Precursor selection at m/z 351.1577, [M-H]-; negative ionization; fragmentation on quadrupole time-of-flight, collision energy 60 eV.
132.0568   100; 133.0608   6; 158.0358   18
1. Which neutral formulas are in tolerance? C18H20N6O2 (+0.6 ppm), C15H29FN2O2S2 (-1.3 ppm), C12H26Cl2N8 (-2.2 ppm), C16H30Cl2N2O2 (-9.8 ppm); 59 CHNOPSFCl formulas within 10 ppm
2. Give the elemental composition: C18H20N6O2
3. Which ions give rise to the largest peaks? 158.0358 C8H4N3O-; 132.0568 C7H6N3-
4. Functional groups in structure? amide; lactam; benzene ring; imidazole; pyrazole
5. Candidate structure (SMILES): Cn1nccc1C1C(C(=O)Nc2nc3ccccc3[nH]2)CCC(=O)N1C
6. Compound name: (2R,3R)-N-(1H-1,3-benzodiazol-2-yl)-1-methyl-2-(1-methyl-1H-pyrazol-5-yl)-6-oxopiperidine-3-carboxamide
